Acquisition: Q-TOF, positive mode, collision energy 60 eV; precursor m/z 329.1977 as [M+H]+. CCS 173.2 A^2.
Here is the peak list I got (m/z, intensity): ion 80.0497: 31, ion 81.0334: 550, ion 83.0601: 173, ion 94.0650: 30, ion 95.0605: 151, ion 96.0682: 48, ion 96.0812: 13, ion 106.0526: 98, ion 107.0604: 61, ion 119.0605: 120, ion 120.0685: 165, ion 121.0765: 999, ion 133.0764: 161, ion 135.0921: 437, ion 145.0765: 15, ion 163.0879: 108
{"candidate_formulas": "C18H24N4O2 (+1.5 ppm), C16H29N2O3P (-3.5 ppm), C16H23F3N4 (+9.0 ppm); 30 CHNOPSFCl formulas within 10 ppm", "formula": "C18H24N4O2", "smiles": "Cn1ccnc1C1C(CNCc2ccco2)CCC(=O)N1C1CC1"}
